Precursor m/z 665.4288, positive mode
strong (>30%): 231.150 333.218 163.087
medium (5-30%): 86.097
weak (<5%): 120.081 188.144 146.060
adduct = [2M+H]+
formula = C19H28N2O3
fragments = 333.218 C19H29N2O3+, 231.150 C14H19N2O+, 163.087 C9H11N2O+, 120.081 C8H10N+, 86.097 C5H12N+
name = 3-(1-cyclopropylethyl)-1-({4-[(oxan-4-yloxy)methyl]phenyl}methyl)urea
smiles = CC(NC(=O)NCc1ccc(COC2CCOCC2)cc1)C1CC1
instrument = Bruker timsTOF Pro 2
collision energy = 40 eV
ccs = 272.4
